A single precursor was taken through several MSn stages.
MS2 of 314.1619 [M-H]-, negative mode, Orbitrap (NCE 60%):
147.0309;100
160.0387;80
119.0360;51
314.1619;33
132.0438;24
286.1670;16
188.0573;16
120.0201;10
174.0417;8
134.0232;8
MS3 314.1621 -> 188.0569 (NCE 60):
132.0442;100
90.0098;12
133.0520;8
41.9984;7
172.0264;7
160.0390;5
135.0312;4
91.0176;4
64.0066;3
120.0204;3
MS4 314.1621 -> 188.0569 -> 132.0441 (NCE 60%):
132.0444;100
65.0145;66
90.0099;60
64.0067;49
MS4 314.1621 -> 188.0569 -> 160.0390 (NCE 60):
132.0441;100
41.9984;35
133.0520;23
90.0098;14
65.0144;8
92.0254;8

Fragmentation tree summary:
C16H20N5O2- -(C8H14O)-> C8H6N5O- -(C2H2NO)-> C6H4N4-
C16H20N5O2- -(C8H14O)-> C8H6N5O- -(CH2N)-> C7H4N4O-
{"formula": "C16H21N5O2", "smiles": "CC(C)(C)C1CCN(C(=O)c2nc3cncnc3[nH]c2=O)CC1"}
